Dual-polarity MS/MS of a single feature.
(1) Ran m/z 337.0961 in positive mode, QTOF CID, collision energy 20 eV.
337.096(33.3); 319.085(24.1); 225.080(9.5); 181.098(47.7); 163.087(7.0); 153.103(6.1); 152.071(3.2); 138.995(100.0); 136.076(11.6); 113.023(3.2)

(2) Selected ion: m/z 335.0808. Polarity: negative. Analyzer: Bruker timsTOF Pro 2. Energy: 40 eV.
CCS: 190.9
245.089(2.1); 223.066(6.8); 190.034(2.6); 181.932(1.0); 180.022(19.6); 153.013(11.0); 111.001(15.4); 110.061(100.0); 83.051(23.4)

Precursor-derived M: 336.0888 from 337.0961 as [M+H]+; 336.0881 from 335.0808 as [M-H]-.
Formula: C16H17ClN2O4
Fragments: from the [M+H]+ precursor, 319.085 C16H16ClN2O3+; 225.080 C11H14ClN2O+; 181.098 C9H13N2O2+; 138.995 C7H4ClO+; 136.076 C8H10NO+
Smiles: O=C(c1ccc(Cl)cc1)N1CCN(C(=O)C2(C(=O)O)CC2)CC1
